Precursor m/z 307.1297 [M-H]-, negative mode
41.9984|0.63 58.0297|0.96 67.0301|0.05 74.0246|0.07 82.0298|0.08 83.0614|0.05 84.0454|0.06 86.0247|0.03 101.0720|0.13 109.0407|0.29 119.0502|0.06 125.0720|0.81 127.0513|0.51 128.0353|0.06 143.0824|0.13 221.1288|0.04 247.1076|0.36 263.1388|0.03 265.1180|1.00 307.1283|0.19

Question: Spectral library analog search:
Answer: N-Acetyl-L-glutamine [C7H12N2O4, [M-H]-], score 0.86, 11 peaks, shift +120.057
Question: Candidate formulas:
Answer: C13H22F2N2O2S (-0.1 ppm), C15H20N2O5 (-0.8 ppm), C14H26FO2PS (-1.8 ppm), C21H18F2 (-2.2 ppm), C12H21FN2O6 (-4.5 ppm); 15 CHNOPSFCl formulas within 5 ppm
Question: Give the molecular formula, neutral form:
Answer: C15H20N2O5
Question: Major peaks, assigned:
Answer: 265.1180 C13H17N2O4-, 247.1076 C13H15N2O3-, 127.0513 C5H7N2O2-, 125.0720 C6H9N2O-, 109.0407 C5H5N2O-, 101.0720 C4H9N2O-, 58.0297 C2H4NO-, 41.9984 CNO-
Question: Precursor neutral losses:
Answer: C2H2O (ketene) to 265.1180; C2H4O2 (acetic acid) to 247.1076
Question: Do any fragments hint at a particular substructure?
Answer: 41.9984 = cyanate
Question: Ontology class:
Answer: Benzenoids > Phenols > 1-hydroxy-2-unsubstituted benzenoids
Question: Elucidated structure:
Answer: CC(=O)NC(CCC(=O)O)C(=O)NCCc1ccc(O)cc1
Question: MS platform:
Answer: Orbitrap ID-X, MSn scans merged into one pseudo-MS2
Question: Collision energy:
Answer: NCE 20/30/40/60 merged
